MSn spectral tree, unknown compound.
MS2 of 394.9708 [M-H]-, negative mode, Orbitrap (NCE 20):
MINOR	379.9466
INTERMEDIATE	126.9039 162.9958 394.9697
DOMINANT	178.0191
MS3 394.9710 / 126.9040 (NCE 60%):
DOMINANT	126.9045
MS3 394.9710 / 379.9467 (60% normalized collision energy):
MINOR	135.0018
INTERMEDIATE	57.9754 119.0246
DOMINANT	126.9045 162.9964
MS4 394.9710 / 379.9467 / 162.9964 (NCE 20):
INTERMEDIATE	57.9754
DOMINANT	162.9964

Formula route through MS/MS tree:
C15H12IN2OS-, minus CH3 gives C14H9IN2OS-, minus C7H6I gives C7H3N2OS-
FORMULA: C15H13IN2OS
SMILES: COc1ccc2nc(SCc3cccc(I)c3)[nH]c2c1
NAME: 2-{[(3-IODOPHENYL)METHYL]SULFANYL}-5-METHOXY-1H-1,3-BENZODIAZOLE
